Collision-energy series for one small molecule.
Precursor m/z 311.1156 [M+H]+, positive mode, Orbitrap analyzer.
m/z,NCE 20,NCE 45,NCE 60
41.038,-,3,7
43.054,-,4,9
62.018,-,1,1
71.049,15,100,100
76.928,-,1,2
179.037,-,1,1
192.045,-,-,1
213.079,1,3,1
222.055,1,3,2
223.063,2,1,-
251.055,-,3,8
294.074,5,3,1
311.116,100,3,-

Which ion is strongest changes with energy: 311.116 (C15H20ClN2O3+) at the low end, 71.049 (C4H7O+) at the high end.
Formula: C15H19ClN2O3
Smiles: O=C(Nc1ccc(Cl)cc1N1CCOCC1)C1CCCO1
